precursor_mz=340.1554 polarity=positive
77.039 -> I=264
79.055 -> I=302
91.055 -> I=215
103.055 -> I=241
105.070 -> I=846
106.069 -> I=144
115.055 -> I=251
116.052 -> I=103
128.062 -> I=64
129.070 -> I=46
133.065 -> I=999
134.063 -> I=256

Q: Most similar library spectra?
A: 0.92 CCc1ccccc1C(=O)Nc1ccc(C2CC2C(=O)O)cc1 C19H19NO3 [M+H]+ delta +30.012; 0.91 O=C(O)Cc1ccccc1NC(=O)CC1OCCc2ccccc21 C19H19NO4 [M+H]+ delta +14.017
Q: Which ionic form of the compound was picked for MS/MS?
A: [M+H]+
Q: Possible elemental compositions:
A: C15H24F3NO2S (+0.4 ppm), C21H17N5 (-0.8 ppm), C20H21NO4 (+3.1 ppm), C15H22ClN5O2 (+5.7 ppm), C14H30NO2PS2 (+7.6 ppm); 45 CHNOPSFCl formulas within 10 ppm
Q: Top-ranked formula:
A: C20H21NO4
Q: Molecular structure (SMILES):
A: COC(=O)c1ccccc1N(C)C(=O)CC1OCCc2ccccc21
Q: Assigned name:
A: methyl 2-[2-(3,4-dihydro-1H-2-benzopyran-1-yl)-N-methylacetamido]benzoate
Q: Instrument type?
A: Bruker timsTOF Pro 2
Q: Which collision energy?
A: 60 eV
Q: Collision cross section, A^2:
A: 174.7
